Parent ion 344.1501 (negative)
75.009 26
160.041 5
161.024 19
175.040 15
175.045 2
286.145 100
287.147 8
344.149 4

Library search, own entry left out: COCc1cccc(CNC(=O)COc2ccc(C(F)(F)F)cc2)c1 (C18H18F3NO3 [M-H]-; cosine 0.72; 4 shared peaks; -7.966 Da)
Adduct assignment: [M-H]-
Neutral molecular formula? C19H23NO5
Determine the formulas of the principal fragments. 286.145 C17H20NO3-, 175.040 C10H7O3-, 161.024 C9H5O3-
Structure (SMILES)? c1(OCC(=O)NCCCC2CCCC2O)ccc2ccc(=O)oc2c1
Instrument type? Bruker timsTOF Pro 2
Which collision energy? 20 eV
CCS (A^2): 184.9
